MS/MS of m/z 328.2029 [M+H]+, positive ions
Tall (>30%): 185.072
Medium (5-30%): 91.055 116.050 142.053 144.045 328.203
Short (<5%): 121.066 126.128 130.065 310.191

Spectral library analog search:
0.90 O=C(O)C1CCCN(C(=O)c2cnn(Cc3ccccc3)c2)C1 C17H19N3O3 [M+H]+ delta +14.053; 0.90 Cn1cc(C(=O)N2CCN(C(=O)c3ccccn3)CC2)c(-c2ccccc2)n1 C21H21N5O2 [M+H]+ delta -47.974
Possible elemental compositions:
C17H30NO3P (-2.2 ppm), C19H25N3O2 (+2.9 ppm), C14H25F4N3O (+6.9 ppm), C16H26F5N (-8.9 ppm); 27 CHNOPSFCl formulas within 10 ppm
What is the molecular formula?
C19H25N3O2
Formula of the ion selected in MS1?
C19H26N3O2+
Q: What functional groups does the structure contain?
amide; alcohol; benzene ring; pyrazole
Structure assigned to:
6,6-dimethyl-1-(1-methyl-3-phenyl-1H-pyrazole-4-carbonyl)azepan-4-ol
Proposed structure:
Cn1cc(C(=O)N2CCC(O)CC(C)(C)C2)c(-c2ccccc2)n1
Instrument:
Bruker timsTOF Pro 2
CE:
stepped 20/40/60 eV
CCS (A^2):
180.4
